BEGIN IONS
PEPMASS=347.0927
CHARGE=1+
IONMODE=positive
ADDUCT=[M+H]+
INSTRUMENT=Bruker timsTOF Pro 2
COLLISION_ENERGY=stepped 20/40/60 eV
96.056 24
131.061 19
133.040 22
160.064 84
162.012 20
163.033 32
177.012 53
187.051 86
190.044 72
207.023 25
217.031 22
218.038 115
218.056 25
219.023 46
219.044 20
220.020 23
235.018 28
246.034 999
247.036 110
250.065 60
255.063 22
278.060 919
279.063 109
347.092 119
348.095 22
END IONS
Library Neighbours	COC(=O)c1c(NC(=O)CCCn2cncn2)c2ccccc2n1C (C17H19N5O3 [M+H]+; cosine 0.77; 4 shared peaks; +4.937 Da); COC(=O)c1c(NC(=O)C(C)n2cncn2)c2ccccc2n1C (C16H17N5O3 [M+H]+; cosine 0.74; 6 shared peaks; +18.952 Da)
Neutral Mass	346.0848
Candidate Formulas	C11H15FN6O4S (-1.5 ppm), C14H14N6O3S (+1.8 ppm), C19H11FN4O2 (-3.4 ppm); 107 CHNOPSFCl formulas within 10 ppm
Formula	C14H14N6O3S
Precursor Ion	C14H15N6O3S+
Smiles	COC(=O)c1cc(C)nc2nc(SCCn3cncn3)[nH]c(=O)c12
Name	methyl 7-methyl-4-oxo-2-{[2-(1H-1,2,4-triazol-1-yl)ethyl]sulfanyl}-3H,4H-pyrido[2,3-d]pyrimidine-5-carboxylate
